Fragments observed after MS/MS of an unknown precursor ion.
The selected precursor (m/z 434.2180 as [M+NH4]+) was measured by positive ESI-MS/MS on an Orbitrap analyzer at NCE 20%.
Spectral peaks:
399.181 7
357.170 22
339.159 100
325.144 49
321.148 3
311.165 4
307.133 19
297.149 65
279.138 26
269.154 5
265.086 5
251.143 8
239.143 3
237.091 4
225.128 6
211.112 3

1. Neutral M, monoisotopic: 416.1835
2. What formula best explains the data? C23H28O7
3. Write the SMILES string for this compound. C1=CC2(C)c3c(O)cc(C(C)C)cc3C(O)C(OC(C)=O)C2C(C)(C(=O)OC)C1=O
